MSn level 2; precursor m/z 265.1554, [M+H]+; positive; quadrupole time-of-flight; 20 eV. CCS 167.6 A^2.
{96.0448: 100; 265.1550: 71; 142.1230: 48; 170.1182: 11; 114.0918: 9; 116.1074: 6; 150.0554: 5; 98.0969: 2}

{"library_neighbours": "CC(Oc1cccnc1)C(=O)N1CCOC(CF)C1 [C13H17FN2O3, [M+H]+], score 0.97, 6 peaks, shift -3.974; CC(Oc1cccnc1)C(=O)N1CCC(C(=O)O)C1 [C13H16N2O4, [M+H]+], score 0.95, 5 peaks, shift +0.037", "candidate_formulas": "C7H20N8OS (+0.2 ppm), C11H21FN2O4 (-1.6 ppm), C14H20N2O3 (+2.8 ppm), C11H24N2O3S (-10.0 ppm); 13 CHNOPSFCl formulas within 10 ppm", "formula": "C14H20N2O3", "fragments": "170.1182 C9H16NO2+; 142.1230 C8H16NO+; 116.1074 C6H14NO+; 114.0918 C6H12NO+; 96.0448 C5H6NO+", "groups": "amide, pyridine, morpholine", "name": "1-[(2R,6S)-2,6-dimethylmorpholin-4-yl]-2-(pyridin-3-yloxy)propan-1-one", "smiles": "CC1CN(C(=O)C(C)Oc2cccnc2)CC(C)O1"}
